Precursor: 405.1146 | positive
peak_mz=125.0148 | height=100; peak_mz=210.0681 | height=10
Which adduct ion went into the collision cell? [M+H]+. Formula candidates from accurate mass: C19H21ClN4O2S (-0.1 ppm), C28H12N4 (+2.8 ppm), C16H22ClFN4O3S (-3.0 ppm); 102 CHNOPSFCl formulas within 5 ppm. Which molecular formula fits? C19H21ClN4O2S. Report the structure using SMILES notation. O=C(CCCSc1ccc(NC(=O)C2CC2)nn1)NCc1ccccc1Cl. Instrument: Orbitrap ID-X. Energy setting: NCE 60.
